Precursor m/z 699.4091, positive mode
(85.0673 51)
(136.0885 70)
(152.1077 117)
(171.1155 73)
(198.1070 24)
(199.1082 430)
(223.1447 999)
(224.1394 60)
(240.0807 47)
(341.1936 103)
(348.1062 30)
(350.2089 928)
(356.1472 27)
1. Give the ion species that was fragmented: [2M+H]+
2. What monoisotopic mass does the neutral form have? 349.2002
3. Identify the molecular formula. C18H27N3O4
4. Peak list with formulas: 350.2089 C18H28N3O4+, 224.1394 C11H18N3O2+, 223.1447 C12H19N2O2+, 199.1082 C9H15N2O3+, 152.1077 C9H14NO+, 136.0885 C7H10N3+
5. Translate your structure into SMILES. COc1ccc(CCNC(=O)C(C)NC(=O)NCC2CCCO2)cc1
6. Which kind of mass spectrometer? Bruker timsTOF Pro 2
7. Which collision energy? 20/40/60 eV combined
8. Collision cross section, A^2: 249.4
